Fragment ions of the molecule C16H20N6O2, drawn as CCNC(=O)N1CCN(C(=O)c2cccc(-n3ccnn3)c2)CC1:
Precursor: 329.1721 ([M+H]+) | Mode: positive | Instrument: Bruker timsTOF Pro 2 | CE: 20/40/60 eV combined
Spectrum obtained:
Dominant, above 30% of base peak: 116.0502 [C8H6N+],144.0455 [C9H6NO+],258.1359 [C13H16N5O+] | Intermediate, 5-30%: 75.0239 [C6H3+],89.0393 [C7H5+],172.0513 [C9H6N3O+],230.1295 [C13H16N3O+] | Minor, below 5%: 74.0161 [C6H2+],187.0875 [C11H11N2O+],284.1149 [C14H14N5O2+],329.1730 [C16H21N6O2+]
